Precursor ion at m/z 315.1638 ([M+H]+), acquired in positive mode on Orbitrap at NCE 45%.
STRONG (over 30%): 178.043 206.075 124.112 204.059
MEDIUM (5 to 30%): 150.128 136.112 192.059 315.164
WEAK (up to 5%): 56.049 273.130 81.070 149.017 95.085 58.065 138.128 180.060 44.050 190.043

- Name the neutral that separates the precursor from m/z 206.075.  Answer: C7H11N
- Suggest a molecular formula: C17H22N4S
- Unsaturation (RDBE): 9
- Assigned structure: Cc1csc2c(N3CC(N4CC5CCCC5C4)C3)ncnc12
- Which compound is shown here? 1-{7-methylthieno[3,2-d]pyrimidin-4-yl}-3-{octahydrocyclopenta[c]pyrrol-2-yl}azetidine
